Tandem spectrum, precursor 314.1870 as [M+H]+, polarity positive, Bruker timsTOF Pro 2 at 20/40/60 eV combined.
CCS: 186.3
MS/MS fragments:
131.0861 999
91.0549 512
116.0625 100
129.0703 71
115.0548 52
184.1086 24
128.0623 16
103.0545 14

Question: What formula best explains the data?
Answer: C18H23N3O2
Question: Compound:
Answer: rac-(2R,6R)-2-methyl-6-(5-methyl-1,3,4-oxadiazol-2-yl)-4-(2-methyl-3-phenylprop-2-en-1-yl)morpholine
Question: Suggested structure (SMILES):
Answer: C1(c2nnc(C)o2)CN(CC(C)=Cc2ccccc2)CC(C)O1
